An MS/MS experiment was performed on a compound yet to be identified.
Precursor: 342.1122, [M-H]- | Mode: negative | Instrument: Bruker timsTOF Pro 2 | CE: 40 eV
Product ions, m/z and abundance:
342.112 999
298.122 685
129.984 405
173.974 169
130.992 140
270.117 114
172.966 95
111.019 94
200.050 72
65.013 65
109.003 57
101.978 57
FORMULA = C14H21N3O5S
GROUPS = carboxylic acid, sulfonamide, morpholine, pyrazole
SMILES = CC1(C)CN(S(=O)(=O)c2[nH]ncc2C(=O)O)CC2(CCCC2)O1
